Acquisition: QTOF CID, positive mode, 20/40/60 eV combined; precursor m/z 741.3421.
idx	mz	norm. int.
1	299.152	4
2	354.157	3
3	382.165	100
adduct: [2M+Na]+
formula: C18H22FN5O2
precursor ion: C36H44F2N10NaO4+
